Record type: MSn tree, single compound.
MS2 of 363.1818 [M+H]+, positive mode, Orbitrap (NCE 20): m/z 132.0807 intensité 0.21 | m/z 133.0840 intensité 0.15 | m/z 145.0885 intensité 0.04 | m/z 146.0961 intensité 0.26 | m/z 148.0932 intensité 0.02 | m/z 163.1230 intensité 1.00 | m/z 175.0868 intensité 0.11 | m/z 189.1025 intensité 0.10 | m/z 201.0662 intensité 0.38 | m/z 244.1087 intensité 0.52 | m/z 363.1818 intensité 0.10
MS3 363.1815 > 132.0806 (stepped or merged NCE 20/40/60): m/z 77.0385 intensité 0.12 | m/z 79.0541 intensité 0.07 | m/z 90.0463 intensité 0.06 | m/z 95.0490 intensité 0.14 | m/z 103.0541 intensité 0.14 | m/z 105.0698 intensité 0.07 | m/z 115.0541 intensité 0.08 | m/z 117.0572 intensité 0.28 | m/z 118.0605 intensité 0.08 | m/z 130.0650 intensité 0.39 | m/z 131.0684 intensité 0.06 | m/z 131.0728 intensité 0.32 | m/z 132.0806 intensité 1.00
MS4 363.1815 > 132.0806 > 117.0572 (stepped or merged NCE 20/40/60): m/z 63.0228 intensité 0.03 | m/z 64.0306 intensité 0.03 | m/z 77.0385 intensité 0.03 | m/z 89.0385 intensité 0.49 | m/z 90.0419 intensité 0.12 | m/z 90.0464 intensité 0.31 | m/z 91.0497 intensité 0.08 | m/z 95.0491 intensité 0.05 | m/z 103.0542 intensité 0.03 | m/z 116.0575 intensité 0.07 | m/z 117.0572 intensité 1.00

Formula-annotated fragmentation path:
C21H23N4O2+ -(C12H13N3O2)-> C9H10N+ -(CH3)-> C8H7N+
- Predicted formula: C21H22N4O2
- Tentative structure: Cn1c(=O)ccc2ccc(NC(=O)NCCN3CCc4ccccc43)cc21
